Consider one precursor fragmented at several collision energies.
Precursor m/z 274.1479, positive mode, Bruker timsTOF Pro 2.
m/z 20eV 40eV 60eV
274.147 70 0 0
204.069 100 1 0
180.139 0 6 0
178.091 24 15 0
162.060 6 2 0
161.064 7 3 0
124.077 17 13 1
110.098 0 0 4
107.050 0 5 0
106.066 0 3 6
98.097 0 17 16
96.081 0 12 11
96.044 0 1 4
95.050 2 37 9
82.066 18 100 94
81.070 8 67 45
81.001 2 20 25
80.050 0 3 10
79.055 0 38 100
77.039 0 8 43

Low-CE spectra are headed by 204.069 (C8H14NO3S+); high-CE spectra are headed by 79.055 (C6H7+).
1. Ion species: [M+H]+
2. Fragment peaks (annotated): 204.069 C8H14NO3S+; 178.091 C7H16NO2S+; 124.077 C7H10NO+; 98.097 C6H12N+; 96.081 C6H10N+; 95.050 C6H7O+; 82.066 C5H8N+; 81.070 C6H9+
3. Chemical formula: C13H23NO3S
4. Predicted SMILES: CC1(CC(=O)N2CCC(CS(C)(=O)=O)CC2)CC1
